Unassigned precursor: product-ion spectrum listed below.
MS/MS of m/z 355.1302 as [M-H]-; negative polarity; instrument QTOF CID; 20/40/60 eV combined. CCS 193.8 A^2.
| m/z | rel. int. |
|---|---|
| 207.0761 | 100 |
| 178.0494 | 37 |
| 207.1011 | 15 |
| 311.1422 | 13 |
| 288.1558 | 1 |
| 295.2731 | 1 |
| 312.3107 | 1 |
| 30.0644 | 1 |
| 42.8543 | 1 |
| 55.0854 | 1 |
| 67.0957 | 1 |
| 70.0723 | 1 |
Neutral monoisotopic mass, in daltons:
356.1372
Formula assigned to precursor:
C19H19N2O5-
Fragmentation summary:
207.0761 C10H11N2O3-; 178.0494 C9H8NO3-
What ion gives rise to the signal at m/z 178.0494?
C9H8NO3-
Determine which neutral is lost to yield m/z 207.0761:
C9H8O2
Which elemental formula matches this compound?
C19H20N2O5
Index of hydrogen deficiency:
11
Substructures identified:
carboxylic acid, amide, lactam, benzene ring, furan
What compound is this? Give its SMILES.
O=C(O)c1ccc(CNC(=O)C2CC(=O)N(CCc3ccccc3)C2)o1
